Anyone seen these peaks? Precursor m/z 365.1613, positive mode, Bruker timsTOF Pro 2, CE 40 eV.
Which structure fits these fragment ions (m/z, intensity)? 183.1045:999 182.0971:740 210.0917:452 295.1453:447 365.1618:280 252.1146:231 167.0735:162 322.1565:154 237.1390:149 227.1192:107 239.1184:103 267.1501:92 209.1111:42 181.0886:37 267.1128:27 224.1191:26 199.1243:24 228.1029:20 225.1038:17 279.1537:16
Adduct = [M+H]+
Neutral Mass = 364.1535
Precursor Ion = C20H21N4O3+
Fragments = 295.1453 C18H19N2O2+, 239.1184 C15H15N2O+, 237.1390 C16H17N2+, 227.1192 C14H15N2O+, 210.0917 C14H12NO+, 183.1045 C13H13N+, 182.0971 C13H12N+, 167.0735 C12H9N+
Formula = C20H20N4O3
Rdbe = 13
Groups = amide, benzene ring, pyridine, morpholine
Smiles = Cc1ccc2nc(C3CC3)cc(C(=O)N3CCOCC3c3ncon3)c2c1
